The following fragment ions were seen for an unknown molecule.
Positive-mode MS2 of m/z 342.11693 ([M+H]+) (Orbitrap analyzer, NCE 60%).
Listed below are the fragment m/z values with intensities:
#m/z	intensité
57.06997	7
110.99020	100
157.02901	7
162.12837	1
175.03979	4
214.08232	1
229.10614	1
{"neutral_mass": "341.1086", "formula": "C19H19NO3S", "smiles": "CC(C)(C)c1ccc(C2NC(=O)C(O)=C2C(=O)c2cccs2)cc1"}
